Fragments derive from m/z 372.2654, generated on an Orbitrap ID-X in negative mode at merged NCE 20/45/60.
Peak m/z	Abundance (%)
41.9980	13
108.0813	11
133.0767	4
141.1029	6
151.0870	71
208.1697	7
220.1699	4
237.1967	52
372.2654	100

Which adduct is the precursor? [M-H]-. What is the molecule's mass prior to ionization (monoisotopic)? 373.2729. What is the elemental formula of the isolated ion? C22H34N3O2-. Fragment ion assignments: 237.1967 C14H25N2O-, 220.1699 C14H22NO-, 208.1697 C13H22NO-, 151.0870 C8H11N2O-, 141.1029 C7H13N2O-, 133.0767 C8H9N2-, 108.0813 C7H10N-, 41.9980 CNO-. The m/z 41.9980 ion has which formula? CNO-. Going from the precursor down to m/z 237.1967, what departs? C8H9NO. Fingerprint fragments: 41.9980 = cyanate. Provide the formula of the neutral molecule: C22H35N3O2. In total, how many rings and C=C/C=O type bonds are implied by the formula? 7. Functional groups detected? amide, piperidine. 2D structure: Cc1[nH]c(C(=O)N2CCC(CC(=O)NC3CCCCCC3)CC2)c(C)c1C.
